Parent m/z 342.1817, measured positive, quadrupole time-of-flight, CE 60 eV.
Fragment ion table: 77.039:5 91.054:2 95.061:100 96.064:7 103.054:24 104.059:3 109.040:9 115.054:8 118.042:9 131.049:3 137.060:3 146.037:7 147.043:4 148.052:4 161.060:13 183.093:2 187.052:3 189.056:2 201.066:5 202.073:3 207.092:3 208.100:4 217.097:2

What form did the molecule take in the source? [M+H]+. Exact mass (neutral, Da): 341.1739. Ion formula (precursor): C19H24N3O3+. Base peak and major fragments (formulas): 161.060 C10H9O2+; 103.054 C8H7+; 95.061 C5H7N2+. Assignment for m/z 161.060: C10H9O2+. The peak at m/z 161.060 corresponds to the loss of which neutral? C9H15N3O. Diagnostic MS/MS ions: 77.039 = phenyl. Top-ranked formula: C19H23N3O3. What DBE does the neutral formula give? 10. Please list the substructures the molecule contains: amide; methoxy; benzene ring; pyrazole. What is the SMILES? COc1cccc2c1OCC(C(=O)N(Cc1cnn(C)c1)C(C)C)=C2. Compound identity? 8-methoxy-N-[(1-methyl-1H-pyrazol-4-yl)methyl]-N-(propan-2-yl)-2H-chromene-3-carboxamide.
